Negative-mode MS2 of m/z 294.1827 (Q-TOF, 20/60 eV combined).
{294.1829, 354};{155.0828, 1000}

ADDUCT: [M-H]-
FORMULA: C15H25N3O3
SMILES: C(C)C(CC)c1cc(C(=O)NCCNC(=O)C(C)C)on1
